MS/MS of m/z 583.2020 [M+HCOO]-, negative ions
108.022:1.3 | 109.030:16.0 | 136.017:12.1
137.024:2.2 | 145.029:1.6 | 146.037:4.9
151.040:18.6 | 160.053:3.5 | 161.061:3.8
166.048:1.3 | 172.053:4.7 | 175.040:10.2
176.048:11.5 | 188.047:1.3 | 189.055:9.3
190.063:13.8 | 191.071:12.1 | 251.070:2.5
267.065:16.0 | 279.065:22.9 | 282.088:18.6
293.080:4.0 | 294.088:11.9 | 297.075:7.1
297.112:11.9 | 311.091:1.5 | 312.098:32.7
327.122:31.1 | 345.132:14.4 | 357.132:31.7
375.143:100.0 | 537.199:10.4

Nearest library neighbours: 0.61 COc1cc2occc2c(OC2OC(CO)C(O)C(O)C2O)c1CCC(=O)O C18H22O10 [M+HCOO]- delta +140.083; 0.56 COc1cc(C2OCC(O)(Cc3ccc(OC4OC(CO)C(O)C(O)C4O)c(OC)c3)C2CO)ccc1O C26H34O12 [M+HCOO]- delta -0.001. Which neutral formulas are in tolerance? C18H38N2O14S (-1.1 ppm), C20H41ClFN2O7PS (-1.2 ppm), C24H33F3O10 (+2.3 ppm), C26H34O12 (-2.3 ppm); 235 CHNOPSFCl formulas within 5 ppm. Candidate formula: C26H34O12. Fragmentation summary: 375.143 C20H23O7-, 327.122 C19H19O5-, 312.098 C18H16O5-, 282.088 C17H14O4-, 151.040 C8H7O3-. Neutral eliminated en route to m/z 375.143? C7H12O7. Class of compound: Lignans, neolignans and related compounds / Lignan glycosides. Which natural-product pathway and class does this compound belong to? Shikimates and Phenylpropanoids / Lignans. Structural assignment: COc1cc(C(O)C2COC(c3ccc(OC4OC(CO)C(O)C(O)C4O)c(OC)c3)C2CO)ccc1O. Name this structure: challenge-125. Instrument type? Orbitrap ID-X. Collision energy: stepped or merged NCE 15/20/60.
